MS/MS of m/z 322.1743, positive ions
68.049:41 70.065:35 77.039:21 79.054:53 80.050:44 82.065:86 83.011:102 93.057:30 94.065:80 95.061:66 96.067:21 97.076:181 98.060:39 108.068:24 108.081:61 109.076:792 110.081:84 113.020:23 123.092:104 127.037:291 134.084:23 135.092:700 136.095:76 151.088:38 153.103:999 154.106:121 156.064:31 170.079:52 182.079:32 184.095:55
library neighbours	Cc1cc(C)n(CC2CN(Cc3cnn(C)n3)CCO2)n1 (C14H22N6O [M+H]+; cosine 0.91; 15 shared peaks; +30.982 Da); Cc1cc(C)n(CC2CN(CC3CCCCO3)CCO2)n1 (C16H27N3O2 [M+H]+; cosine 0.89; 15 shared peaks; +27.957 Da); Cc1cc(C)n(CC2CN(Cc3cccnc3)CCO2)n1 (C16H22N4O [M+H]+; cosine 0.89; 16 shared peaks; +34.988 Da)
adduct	[M+H]+
candidate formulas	C11H23F4N3O3 (-1.7 ppm), C14H22F3N3O2 (+1.9 ppm), C9H23ClF3N7 (+4.6 ppm), C20H20FN3 (+9.0 ppm), C13H24FN3O5 (-9.3 ppm); 27 CHNOPSFCl formulas within 10 ppm
formula	C14H22F3N3O2
fragments	127.037 C4H6F3O+, 109.076 C6H9N2+, 108.081 C7H10N+, 97.076 C5H9N2+, 95.061 C5H7N2+, 94.065 C6H8N+, 83.011 C2H2F3+, 82.065 C5H8N+
smiles	Cc1cc(C)n(CC2CN(CCOCC(F)(F)F)CCO2)n1
instrument	Bruker timsTOF Pro 2
collision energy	60 eV
ccs	163.3
